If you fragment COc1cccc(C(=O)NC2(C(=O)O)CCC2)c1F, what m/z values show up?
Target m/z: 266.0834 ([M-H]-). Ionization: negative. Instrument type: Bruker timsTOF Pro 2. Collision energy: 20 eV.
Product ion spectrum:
| 质荷比 | 相对强度 | 归属 |
| ---: | ---: | ---: |
| 266.083 | 100 | C13H13FNO4- |
| 246.077 | 5 | C13H12NO4- |
| 238.051 | 19 | C11H9FNO4- |
| 231.054 | 3 | C12H9NO4- |
| 218.046 | 5 | C11H8NO4- |
| 202.087 | 32 | C12H12NO2- |
| 187.064 | 5 | C11H9NO2- |
| 186.056 | 2 | C11H8NO2- |
| 174.056 | 50 | C10H8NO2- |
| 159.033 | 13 | C9H5NO2- |
| 149.061 | 13 |  |
| 148.040 | 9 | C8H6NO2- |
| 125.041 | 45 | C7H6FO- |
| 105.035 | 3 | C7H5O- |
| 95.030 | 7 | C6H4F- |
